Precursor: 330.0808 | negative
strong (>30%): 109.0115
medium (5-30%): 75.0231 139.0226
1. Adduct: [M-H]-
2. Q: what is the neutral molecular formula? C17H17NO4S
3. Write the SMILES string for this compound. O=C(O)c1cccc(CCNC(=O)c2cc3c(s2)CCOC3)c1
4. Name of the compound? 3-[2-({4H,6H,7H-thieno[3,2-c]pyran-2-yl}formamido)ethyl]benzoic acid
5. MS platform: Bruker timsTOF Pro 2
6. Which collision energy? 60 eV
7. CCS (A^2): 186.7
